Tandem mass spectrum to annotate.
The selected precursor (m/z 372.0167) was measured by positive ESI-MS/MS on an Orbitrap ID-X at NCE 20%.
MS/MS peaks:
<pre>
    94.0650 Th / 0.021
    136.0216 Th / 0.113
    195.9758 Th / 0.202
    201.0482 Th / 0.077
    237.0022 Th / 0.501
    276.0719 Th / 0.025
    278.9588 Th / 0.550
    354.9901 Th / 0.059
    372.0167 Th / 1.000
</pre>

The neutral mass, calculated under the [M+H]+ assumption, is 372.0167 - 1.0073 = 371.0094 Da.
Elemental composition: C17H14BrN3S, +0.7 ppm, RDBE 12.
Identify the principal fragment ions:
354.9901 C17H12BrN2S+, loss of ammonia (H3N)
278.9588 C11H8BrN2S+, loss of C6H7N
237.0022 C10H10BrN2+, loss of C7H5NS
201.0482 C11H9N2S+, loss of C6H6BrN
136.0216 C7H6NS+, loss of C10H9BrN2
Explained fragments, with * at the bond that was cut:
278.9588 *C(=S)c1cnn(-c2ccc(Br)cc2)c1C
237.0022 *c1cnn(-c2ccc(Br)cc2)c1C
201.0482 *C(=S)c1cnn(-c2ccc(*)cc2)c1C
136.0216 *C(=S)Nc1ccccc1
Candidate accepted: Cc1c(C(=S)Nc2ccccc2)cnn1-c1ccc(Br)cc1, C17H14BrN3S.
A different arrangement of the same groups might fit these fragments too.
